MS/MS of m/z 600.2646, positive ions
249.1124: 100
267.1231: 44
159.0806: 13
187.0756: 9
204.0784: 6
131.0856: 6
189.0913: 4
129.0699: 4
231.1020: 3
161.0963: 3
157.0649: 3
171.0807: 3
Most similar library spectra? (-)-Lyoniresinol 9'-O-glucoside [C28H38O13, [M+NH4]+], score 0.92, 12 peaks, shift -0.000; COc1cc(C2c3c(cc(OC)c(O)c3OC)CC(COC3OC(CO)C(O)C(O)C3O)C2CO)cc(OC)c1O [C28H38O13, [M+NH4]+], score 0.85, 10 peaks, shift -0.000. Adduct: [M+NH4]+. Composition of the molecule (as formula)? C28H38O13. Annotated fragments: 267.1231 C14H19O5+, 249.1124 C14H17O4+, 159.0806 C11H11O+. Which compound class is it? Lignans, neolignans and related compounds / Lignan glycosides. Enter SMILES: C1(O)C(Oc2c(OC)cc3c(c2OC)CC(CO)C(CO)C3c2cc(OC)c(O)c(OC)c2)OC(CO)C(O)C1O. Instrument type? Orbitrap ID-X. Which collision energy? stepped or merged NCE 15/20/60.
